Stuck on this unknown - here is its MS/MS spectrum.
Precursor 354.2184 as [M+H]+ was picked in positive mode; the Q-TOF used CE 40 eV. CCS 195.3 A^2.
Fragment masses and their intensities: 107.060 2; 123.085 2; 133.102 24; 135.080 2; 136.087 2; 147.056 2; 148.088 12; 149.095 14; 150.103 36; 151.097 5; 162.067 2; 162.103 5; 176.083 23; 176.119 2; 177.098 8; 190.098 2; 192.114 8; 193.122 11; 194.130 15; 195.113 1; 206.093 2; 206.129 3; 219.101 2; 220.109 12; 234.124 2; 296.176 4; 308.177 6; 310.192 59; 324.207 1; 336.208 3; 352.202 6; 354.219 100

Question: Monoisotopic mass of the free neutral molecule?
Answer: 353.2103
Question: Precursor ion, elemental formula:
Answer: C21H28N3O2+
Question: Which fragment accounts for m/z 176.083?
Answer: C9H10N3O+
Question: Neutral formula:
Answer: C21H27N3O2
Question: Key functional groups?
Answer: amide, aniline nitrogen, benzene ring, pyridine, morpholine
Question: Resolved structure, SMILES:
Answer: Cc1cc(C)c(CC(=O)Nc2ccc(N3CCOCC3)nc2C)c(C)c1
